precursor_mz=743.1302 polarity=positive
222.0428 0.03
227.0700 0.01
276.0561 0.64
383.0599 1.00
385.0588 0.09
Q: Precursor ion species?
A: [2M+Na]+
Q: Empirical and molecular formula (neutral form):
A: C13H14F2N4O4S
Q: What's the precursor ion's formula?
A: C26H28F4N8NaO8S2+
Q: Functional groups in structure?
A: sulfonamide; pyridine
Q: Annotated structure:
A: CN1CCC(c2nc(-c3cc(OCC(F)F)ccn3)no2)S1(=O)=O
Q: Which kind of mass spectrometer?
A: Bruker timsTOF Pro 2
Q: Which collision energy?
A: 60 eV
Q: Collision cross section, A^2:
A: 258.4
